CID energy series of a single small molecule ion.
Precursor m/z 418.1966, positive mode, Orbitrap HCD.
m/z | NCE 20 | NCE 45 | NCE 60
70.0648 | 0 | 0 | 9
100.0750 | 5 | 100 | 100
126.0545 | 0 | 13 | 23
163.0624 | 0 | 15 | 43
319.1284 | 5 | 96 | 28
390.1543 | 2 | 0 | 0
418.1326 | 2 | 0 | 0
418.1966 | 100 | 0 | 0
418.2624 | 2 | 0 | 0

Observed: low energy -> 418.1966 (C21H28N3O6+) base peak; high energy -> 100.0750 (C5H10NO+) base peak.
ADDUCT	[M+H]+
FRAGMENTS	319.1284 C16H19N2O5+, 163.0624 C9H9NO2+, 126.0545 C6H8NO2+, 100.0750 C5H10NO+
FORMULA	C21H27N3O6
SMILES	COc1ccc(NC(=O)Cn2cc(OC)c(=O)cc2CN2CCOCC2)cc1OC
